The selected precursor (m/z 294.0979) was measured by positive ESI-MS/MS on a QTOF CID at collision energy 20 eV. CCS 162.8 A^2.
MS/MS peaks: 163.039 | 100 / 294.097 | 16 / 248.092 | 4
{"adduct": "[M+H]+", "formula": "C14H15NO6", "fragments": "248.092 C13H14NO4+, 163.039 C9H7O3+", "smiles": "O=C(O)C1CN(C(=O)c2ccc3c(c2)OCCO3)CCO1"}
